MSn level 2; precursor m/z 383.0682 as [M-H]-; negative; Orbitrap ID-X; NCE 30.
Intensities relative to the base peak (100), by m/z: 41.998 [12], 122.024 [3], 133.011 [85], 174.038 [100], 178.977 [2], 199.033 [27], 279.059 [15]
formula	C17H15F3N2O3S
smiles	Cc1nc(-c2ccccc2)c(C(=O)N2CC(C(=O)O)C(C(F)(F)F)C2)s1
